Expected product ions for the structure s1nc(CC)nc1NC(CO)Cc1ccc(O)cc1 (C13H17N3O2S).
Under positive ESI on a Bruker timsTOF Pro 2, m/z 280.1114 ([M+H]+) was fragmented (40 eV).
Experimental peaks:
strong (>30%): 107.050 [C7H7O+]
medium (5-30%): 130.044 [C4H8N3S+] 77.039 [C6H5+]
weak (<5%): 121.065 [C8H9O+] 88.022 75.001
Collision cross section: 163.0
